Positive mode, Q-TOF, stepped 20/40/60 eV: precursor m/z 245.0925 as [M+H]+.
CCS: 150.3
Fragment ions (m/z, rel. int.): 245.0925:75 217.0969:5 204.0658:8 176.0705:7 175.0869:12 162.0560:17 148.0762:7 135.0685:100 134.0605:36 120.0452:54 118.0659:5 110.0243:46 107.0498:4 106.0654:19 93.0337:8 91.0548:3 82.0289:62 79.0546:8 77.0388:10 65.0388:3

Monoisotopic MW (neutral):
244.0848
Interpreted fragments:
135.0685 C8H9NO+; 120.0452 C7H6NO+; 82.0289 C4H4NO+
Formula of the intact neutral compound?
C13H12N2O3
Rings/DBs:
9
Substructures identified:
amide, benzene ring
Structure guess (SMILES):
Cc1cc(C(=O)N2CCOc3ccccc32)on1
